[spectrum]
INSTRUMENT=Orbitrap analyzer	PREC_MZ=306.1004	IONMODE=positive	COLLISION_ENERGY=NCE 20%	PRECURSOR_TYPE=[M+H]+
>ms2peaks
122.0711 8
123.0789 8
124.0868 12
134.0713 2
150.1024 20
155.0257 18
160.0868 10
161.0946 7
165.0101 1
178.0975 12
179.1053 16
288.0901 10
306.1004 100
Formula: C15H16ClN3O2
Smiles: c1(Cl)cccc(OC(C)C(=O)NCc2cc(C)ncn2)c1
